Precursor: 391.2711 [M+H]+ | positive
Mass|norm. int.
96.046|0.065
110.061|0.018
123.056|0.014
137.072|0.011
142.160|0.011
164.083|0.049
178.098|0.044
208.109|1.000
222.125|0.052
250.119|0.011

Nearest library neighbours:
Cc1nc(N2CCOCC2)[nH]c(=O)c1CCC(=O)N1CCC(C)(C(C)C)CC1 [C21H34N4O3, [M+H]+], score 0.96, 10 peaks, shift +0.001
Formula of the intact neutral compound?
C21H34N4O3
Which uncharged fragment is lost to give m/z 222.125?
C10H19NO
Top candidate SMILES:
CCCC1(C)CCCN(C(=O)CCc2c(C)nc(N3CCOCC3)[nH]c2=O)C1
Which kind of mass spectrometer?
Bruker timsTOF Pro 2
Which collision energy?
60 eV
Collision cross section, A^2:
205.3
